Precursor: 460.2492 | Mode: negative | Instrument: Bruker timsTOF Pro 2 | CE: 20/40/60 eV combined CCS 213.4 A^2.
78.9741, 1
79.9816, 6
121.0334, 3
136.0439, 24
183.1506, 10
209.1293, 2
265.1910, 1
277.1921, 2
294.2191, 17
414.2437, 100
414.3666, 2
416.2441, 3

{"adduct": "[M+HCOO]-", "formula": "C20H37N3O4S", "precursor_ion": "C21H38N3O6S-", "fragments": "414.2437 C20H36N3O4S-, 294.2191 C16H28N3O2-, 136.0439 C4H10NO2S-", "smiles": "CCCCS(=O)(=O)N1CCC(C(=O)NC(C)(C)C(=O)NCC2CCCC2)CC1", "name": "2-{[1-(butane-1-sulfonyl)piperidin-4-yl]formamido}-N-(cyclopentylmethyl)-2-methylpropanamide"}
